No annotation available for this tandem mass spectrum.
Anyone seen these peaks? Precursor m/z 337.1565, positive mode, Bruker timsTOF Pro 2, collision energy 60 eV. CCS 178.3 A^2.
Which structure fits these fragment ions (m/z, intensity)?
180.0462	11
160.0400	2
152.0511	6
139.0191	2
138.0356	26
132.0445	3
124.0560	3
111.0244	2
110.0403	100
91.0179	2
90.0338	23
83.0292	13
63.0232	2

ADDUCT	[M+H]+
FORMULA	C17H21FN2O4
SMILES	C(=O)(c1ccc(F)c(NC(C)=O)c1)N(CCC(=O)OCC)C1CC1
